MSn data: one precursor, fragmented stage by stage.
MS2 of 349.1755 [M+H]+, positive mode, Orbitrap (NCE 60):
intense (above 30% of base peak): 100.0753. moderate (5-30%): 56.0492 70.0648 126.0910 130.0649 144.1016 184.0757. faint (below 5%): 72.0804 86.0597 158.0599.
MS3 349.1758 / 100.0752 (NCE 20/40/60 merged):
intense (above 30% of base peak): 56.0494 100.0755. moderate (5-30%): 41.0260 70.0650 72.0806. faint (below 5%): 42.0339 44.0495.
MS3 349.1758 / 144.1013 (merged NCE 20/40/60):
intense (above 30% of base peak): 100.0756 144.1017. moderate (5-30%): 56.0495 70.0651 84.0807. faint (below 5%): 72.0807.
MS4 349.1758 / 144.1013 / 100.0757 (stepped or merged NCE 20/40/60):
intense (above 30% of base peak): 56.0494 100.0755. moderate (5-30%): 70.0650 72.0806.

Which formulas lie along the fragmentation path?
C18H25N2O5+, minus C13H15NO4 gives C5H10NO+
C18H25N2O5+, minus C11H11NO3 gives C7H14NO2+, minus C2H4O gives C5H10NO+
- What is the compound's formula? C18H24N2O5
- Connectivity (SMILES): COC(=O)Cc1c[nH]c2ccc(OCC(O)CN3CCOCC3)cc12
- Identify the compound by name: methyl {5-[2-hydroxy-3-(4-morpholinyl)propoxy]-1H-indol-3-yl}acetate
